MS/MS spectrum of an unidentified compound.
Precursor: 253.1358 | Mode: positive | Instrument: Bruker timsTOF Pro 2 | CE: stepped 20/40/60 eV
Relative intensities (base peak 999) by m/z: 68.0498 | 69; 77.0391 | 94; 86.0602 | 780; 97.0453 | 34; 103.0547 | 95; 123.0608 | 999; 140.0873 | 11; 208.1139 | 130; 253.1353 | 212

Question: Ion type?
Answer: [M+H]+
Question: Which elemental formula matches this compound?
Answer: C13H17FN2O2
Question: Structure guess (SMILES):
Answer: Cc1cc(CNC(=O)C2CC(O)CN2)ccc1F
